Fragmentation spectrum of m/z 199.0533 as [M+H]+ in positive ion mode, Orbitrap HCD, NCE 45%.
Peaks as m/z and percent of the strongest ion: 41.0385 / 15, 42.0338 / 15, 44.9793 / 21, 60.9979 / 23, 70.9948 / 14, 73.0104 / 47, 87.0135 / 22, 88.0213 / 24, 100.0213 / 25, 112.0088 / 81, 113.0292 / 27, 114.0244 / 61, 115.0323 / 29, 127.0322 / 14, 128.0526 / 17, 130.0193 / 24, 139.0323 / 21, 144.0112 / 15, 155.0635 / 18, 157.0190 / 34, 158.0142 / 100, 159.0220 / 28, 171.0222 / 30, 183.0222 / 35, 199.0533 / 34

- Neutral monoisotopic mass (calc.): 198.0463
- Precursor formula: C8H11N2O2S+
- Peak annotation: 183.0222 C7H7N2O2S+; 171.0222 C6H7N2O2S+; 159.0220 C5H7N2O2S+; 158.0142 C5H6N2O2S+; 115.0323 C4H7N2S+; 114.0244 C4H6N2S+; 112.0088 C4H4N2S+; 100.0213 C4H6NS+
- Which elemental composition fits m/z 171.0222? C6H7N2O2S+
- Precursor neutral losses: C2H4 (ethylene) to 171.0222
- Candidate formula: C8H10N2O2S
- Ring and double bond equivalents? 5
- What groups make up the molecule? carboxylic acid, thiazole
- Please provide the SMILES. C(=O)(O)c1sc(NC2CC2)nc1C
